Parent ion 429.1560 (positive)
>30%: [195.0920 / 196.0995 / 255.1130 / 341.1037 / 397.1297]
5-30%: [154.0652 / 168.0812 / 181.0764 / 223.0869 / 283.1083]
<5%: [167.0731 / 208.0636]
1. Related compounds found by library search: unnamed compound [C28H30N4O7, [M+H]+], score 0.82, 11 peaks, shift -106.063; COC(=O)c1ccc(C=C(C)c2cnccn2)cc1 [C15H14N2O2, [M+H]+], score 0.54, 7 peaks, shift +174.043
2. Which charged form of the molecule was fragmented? [M+H-2H2O]+
3. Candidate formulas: C24H24N4O6 (+0.6 ppm), C19H25ClN8O4 (+2.4 ppm), C27H23F3N2O2 (-2.8 ppm); 137 CHNOPSFCl formulas within 5 ppm
4. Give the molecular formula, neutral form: C24H24N4O6
5. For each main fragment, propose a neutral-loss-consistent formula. 397.1297 C23H17N4O3+; 341.1037 C20H13N4O2+; 283.1083 C16H15N2O3+; 255.1130 C15H15N2O2+; 223.0869 C14H11N2O+; 196.0995 C13H12N2+; 195.0920 C13H11N2+; 154.0652 C11H8N+
6. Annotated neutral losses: CH4O (methanol) to 397.1297
7. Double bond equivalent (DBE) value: 15
8. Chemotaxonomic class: Amino acids, peptides, and analogues
9. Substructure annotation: ester, lactam, alcohol, methoxy, benzene ring, pyrimidine
10. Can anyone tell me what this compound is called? Tryptoquivaline R
11. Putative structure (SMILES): COC(=O)C(CC1(O)c2ccccc2N2C(=O)C(C)(C)N(O)C21)n1cnc2ccccc2c1=O
12. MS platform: Orbitrap ID-X, MSn scans merged into one pseudo-MS2
13. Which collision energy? merged NCE 20/30/40/60
